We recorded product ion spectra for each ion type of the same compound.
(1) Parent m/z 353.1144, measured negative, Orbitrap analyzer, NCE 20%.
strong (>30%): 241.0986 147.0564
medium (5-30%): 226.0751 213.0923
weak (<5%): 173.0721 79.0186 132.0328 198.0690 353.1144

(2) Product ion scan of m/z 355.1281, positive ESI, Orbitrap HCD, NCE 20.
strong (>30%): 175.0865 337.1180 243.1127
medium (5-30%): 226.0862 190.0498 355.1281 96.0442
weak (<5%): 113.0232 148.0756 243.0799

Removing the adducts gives 354.1217 from 353.1144 as [M-H]-, 354.1208 from 355.1281 as [M+H]+.
Suggest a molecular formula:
C19H18N2O5
Interpreted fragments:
from the [M+H]+ precursor, 337.1180 C19H17N2O4+, 243.1127 C14H15N2O2+, 226.0862 C14H12NO2+, 190.0498 C10H8NO3+, 175.0865 C10H11N2O+
What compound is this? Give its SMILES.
c1(C2CC(c3ccc(OC)cc3)=NN2C(=O)C2CC2C(=O)O)ccco1
